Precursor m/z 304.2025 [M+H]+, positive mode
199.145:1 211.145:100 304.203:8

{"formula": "C17H25N3O2", "precursor_ion": "C17H26N3O2+", "rdbe": "7", "groups": "amide, alcohol, tertiary amine, pyridine, piperidine, pyrrolidine", "smiles": "C1CCN(CCc2ccncc2)CC1(O)C(=O)N1CCCC1", "name": "1-[2-(pyridin-4-yl)ethyl]-3-(pyrrolidine-1-carbonyl)piperidin-3-ol", "instrument": "Bruker timsTOF Pro 2", "collision_energy": "20 eV", "ccs": "171.7"}
